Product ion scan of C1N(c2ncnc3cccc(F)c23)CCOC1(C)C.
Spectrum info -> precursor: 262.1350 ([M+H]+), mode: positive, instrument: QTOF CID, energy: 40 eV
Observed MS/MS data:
Major (>30%) | 163.067 / 190.078
Moderate (5-30%) | 170.072 / 262.136 / 149.052 / 146.041 / 218.110
Minor (<5%) | 122.041 / 162.059 / 147.038 / 176.063 / 177.083
Collision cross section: 153.9
